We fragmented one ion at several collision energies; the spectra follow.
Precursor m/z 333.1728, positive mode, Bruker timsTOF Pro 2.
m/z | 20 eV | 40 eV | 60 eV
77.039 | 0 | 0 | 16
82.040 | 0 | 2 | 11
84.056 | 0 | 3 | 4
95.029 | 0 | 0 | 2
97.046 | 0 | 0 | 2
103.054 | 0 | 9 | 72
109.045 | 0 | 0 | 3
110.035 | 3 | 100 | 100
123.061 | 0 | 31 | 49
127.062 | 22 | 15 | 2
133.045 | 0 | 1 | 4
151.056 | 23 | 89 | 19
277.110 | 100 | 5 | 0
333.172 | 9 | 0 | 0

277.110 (C13H14FN4O2+) rules the low-energy spectrum, and 110.035 (C4H4N3O+) rules the high-energy one.
adduct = [M+H]+
fragments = 277.110 C13H14FN4O2+; 151.056 C9H8FO+; 127.062 C4H7N4O+; 123.061 C8H8F+; 110.035 C4H4N3O+; 103.054 C8H7+; 82.040 C3H4N3+; 77.039 C6H5+
formula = C17H21FN4O2
smiles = CC(C)(C)n1cc(NC(=O)NC2CCOc3ccc(F)cc32)cn1
